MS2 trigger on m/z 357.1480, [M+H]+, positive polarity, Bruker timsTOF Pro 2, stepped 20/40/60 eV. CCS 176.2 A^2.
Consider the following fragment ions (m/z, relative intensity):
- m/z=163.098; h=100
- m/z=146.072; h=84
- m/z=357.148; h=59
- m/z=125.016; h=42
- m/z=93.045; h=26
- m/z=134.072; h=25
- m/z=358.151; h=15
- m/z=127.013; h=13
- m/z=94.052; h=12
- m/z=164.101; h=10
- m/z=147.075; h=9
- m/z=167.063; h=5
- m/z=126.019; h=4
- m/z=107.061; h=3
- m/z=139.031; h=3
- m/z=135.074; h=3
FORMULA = C19H21ClN4O
SMILES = CC(C)C(C(=O)NCCc1nnc2ccccn12)c1ccc(Cl)cc1
